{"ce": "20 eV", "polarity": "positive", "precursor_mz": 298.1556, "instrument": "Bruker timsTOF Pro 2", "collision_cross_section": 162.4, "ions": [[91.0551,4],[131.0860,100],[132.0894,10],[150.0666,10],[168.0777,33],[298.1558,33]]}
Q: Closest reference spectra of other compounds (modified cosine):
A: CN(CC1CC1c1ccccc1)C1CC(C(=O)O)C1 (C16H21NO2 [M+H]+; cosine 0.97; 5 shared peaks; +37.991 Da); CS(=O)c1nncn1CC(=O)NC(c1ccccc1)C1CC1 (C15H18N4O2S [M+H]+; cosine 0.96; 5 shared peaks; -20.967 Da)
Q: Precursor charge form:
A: [M+H]+
Q: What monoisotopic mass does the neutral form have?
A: 297.1477
Q: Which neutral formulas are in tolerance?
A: C10H19N9S (-0.3 ppm), C12H22F3N3S (-1.1 ppm), C17H19N3O2 (+2.0 ppm), C15H24NO3P (-3.6 ppm); 22 CHNOPSFCl formulas within 10 ppm
Q: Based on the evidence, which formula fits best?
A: C17H19N3O2
Q: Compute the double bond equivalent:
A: 10
Q: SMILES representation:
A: COc1nccc(C(=O)N(C)CC2CCc3ccccc32)n1
